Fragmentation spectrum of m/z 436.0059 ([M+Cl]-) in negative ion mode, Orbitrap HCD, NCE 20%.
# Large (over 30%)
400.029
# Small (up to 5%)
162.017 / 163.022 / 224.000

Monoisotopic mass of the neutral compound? 401.0367
Parent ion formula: C17H14ClF3NO3S2-
Fragment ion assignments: 400.029 C17H13F3NO3S2-
Deduce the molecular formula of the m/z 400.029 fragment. C17H13F3NO3S2-
Which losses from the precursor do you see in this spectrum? ClH (hydrogen chloride) to 400.029
Which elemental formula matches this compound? C17H14F3NO3S2
What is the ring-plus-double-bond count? 10
Groups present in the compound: sulfonamide, benzene ring, furan, thiophene, trifluoromethyl
Best-matching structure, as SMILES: O=S(=O)(NCC(c1ccsc1)c1ccco1)c1cccc(C(F)(F)F)c1
